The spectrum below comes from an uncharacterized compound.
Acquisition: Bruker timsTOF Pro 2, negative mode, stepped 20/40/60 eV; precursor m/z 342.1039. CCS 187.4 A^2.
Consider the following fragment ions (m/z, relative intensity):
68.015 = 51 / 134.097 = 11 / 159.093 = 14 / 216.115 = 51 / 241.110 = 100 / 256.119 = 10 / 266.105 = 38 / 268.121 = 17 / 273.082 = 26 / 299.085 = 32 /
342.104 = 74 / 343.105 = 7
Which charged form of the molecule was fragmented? [M-H]-
Monoisotopic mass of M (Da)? 343.1103
Which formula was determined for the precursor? C16H16N5O2S-
Peak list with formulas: 273.082 C13H13N4OS-; 159.093 C10H11N2-; 68.015 C3H2NO-
Formula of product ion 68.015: C3H2NO-
Q: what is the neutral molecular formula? C16H17N5O2S
RDB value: 11
Groups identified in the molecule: amide; aniline nitrogen; benzene ring
Tentative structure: Cc1cc(C)c(NC(=O)CNc2nnc(-c3ccon3)s2)c(C)c1
Common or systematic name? 2-{[5-(1,2-oxazol-3-yl)-1,3,4-thiadiazol-2-yl]amino}-N-(2,4,6-trimethylphenyl)acetamide
